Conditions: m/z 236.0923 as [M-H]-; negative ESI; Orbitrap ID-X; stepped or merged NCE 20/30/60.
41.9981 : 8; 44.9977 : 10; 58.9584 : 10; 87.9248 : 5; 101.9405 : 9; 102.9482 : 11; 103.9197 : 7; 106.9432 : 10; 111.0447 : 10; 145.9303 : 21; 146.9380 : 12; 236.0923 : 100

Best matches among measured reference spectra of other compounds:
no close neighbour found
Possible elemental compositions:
C10H17F2NOS (-1.3 ppm), C6H16N5O3P (+2.1 ppm), C12H15NO4 (-2.2 ppm); 5 CHNOPSFCl formulas within 5 ppm
Neutral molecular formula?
C12H15NO4
Assign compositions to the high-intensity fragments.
111.0447 C6H7O2-, 44.9977 CHO2-, 41.9981 CNO-
Output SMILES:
C(=O)(NC1CCC(C(=O)O)C1)c1occc1C
